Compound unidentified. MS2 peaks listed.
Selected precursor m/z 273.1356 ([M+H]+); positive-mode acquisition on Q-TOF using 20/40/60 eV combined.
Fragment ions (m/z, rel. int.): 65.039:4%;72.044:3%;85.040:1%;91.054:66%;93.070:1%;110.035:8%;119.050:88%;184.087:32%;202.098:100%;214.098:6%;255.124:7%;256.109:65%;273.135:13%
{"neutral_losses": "H3N (ammonia) to 256.109", "formula": "C14H16N4O2", "smiles": "Cc1ccc(C(=O)Nc2ccn(CCC(N)=O)n2)cc1", "name": "N-[1-(2-carbamoylethyl)-1H-pyrazol-3-yl]-4-methylbenzamide"}
